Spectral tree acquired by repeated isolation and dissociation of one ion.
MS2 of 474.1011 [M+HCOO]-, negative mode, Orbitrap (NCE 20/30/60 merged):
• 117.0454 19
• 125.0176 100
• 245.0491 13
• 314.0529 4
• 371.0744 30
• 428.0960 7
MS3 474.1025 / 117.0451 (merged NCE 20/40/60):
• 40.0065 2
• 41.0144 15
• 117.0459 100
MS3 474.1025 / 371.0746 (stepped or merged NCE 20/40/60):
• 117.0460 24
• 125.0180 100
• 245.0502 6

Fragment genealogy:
C19H20N7O4S2-, minus C3H5NO3 gives C16H15N6OS2-
1. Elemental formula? C18H19N7O2S2
2. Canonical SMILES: C(=O)(CSc1nnc(CSc2ccc(C)nn2)n1-c1ccccc1)NC(=O)NC
